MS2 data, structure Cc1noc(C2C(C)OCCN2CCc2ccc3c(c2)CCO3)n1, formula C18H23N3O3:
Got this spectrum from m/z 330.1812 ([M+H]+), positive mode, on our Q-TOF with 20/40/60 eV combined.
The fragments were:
**Major, above 30% of base peak** 147.081; 246.150
**Moderate, 5-30%** 91.055; 107.050; 119.086
**Minor, below 5%** 117.071; 128.063; 132.058
CCS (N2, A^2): 173.2
